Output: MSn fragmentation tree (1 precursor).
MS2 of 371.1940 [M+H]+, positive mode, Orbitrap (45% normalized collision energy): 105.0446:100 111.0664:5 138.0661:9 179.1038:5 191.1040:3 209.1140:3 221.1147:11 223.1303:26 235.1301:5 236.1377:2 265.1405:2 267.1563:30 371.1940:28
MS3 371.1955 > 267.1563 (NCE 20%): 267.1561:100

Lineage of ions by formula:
C17H23N8O2+ -(C6H4N2)-> C11H19N6O2+
Formula: C17H22N8O2
Smiles: C(=NNc1nc(N2CCOCC2)nc(N2CCOCC2)n1)c1ccccn1
